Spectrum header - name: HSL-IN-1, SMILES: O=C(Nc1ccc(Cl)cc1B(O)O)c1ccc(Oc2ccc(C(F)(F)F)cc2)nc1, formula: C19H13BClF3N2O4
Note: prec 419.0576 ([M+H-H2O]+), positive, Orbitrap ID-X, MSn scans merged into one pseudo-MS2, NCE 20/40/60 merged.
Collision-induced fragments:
145.0259; 64 C7H4F3+
172.0369; 57
185.0643; 37
204.0211; 25
220.0333; 100
238.0475; 70 C12H7F3NO+
248.0282; 51
419.0578; 71 C19H12BClF3N2O3+
